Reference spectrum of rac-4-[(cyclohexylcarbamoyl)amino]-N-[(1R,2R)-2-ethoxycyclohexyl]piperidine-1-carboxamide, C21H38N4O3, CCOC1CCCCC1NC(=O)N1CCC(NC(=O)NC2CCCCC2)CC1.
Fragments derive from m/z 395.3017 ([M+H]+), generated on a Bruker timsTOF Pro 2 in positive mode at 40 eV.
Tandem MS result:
81.0699,3%; 84.0808,45%; 100.1124,7%; 101.1076,31%;
127.0870,100%; 153.0663,20%; 170.0929,4%; 224.1760,8%;
250.1554,25%; 349.2605,7%
Ion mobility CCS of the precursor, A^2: 202.2
